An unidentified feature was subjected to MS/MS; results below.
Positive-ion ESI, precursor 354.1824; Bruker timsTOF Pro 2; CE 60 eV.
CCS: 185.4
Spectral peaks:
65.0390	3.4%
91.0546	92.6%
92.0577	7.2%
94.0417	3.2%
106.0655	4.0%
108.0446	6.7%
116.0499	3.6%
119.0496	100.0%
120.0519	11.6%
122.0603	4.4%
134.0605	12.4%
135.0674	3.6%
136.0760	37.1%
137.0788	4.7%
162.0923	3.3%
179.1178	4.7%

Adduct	[M+H]+
Neutral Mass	353.1739
Precursor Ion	C20H24N3O3+
Fragments	136.0760 C8H10NO+, 134.0605 C8H8NO+, 119.0496 C8H7O+, 108.0446 C6H6NO+, 91.0546 C7H7+
Formula	C20H23N3O3
Rdbe	11
Groups	amide, phenol, aniline nitrogen, benzene ring, piperazine
Smiles	Cc1ccc(C(=O)NCC(=O)N2CCN(c3ccc(O)cc3)CC2)cc1
